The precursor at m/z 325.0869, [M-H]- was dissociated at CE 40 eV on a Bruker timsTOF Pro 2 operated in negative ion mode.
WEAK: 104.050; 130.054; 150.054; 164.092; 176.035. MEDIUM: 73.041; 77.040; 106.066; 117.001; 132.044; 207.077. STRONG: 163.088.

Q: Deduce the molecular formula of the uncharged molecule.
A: C14H18N2O5S
Q: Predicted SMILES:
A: CN(C(=O)NCc1cccc(C(=O)O)c1)C1CCS(=O)(=O)C1
